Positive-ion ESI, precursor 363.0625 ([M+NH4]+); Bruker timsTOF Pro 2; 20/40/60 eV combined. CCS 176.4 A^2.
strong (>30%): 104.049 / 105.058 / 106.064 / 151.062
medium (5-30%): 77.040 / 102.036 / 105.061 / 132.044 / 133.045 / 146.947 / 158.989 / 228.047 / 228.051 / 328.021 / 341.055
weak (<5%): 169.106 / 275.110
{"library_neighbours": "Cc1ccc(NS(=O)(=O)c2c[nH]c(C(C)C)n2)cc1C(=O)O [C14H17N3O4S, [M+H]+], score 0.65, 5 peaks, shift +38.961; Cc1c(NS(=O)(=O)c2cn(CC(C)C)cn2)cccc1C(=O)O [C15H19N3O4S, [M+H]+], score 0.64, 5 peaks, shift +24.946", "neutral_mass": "345.0283", "candidate_formulas": "C12H13ClFN5S2 (+0.5 ppm), C14H10F3NO4S (+1.2 ppm), C11H15Cl2F2N3OS (+1.7 ppm), C10H6F3N7O2S (+9.0 ppm), C9H14ClF5NO3P (-9.6 ppm); 107 CHNOPSFCl formulas within 10 ppm", "formula": "C14H10F3NO4S", "rdbe": "9", "groups": "carboxylic acid, aniline nitrogen, sulfonamide, benzene ring, aryl fluoride", "smiles": "Cc1ccc(NS(=O)(=O)c2cc(F)c(F)cc2F)cc1C(=O)O"}
